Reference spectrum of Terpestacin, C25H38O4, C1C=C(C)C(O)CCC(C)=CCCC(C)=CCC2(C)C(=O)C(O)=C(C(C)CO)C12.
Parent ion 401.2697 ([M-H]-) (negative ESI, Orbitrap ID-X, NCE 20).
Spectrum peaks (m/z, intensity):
# M/Z  INTENSITY %  ion
353.2459  10  C24H33O2-
371.2566  100  C24H35O3-
401.2676  20  C25H37O4-
